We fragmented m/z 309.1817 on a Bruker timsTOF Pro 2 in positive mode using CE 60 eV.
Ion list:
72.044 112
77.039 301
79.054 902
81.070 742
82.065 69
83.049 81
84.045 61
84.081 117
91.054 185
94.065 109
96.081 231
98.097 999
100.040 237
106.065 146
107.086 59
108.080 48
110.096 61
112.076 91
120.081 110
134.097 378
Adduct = [M+H]+
Neutral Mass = 308.1736
Precursor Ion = C16H25N2O4+
Fragments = 134.097 C9H12N+; 106.065 C7H8N+; 100.040 C4H6NO2+; 98.097 C6H12N+; 96.081 C6H10N+; 81.070 C6H9+; 79.054 C6H7+; 77.039 C6H5+
Formula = C16H24N2O4
Rdbe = 6
Groups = carboxylic acid, amide, pyrrolidine
Smiles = CC(C)(C)c1cnc(CCC(=O)N2CC(C)C(C(=O)O)C2)o1
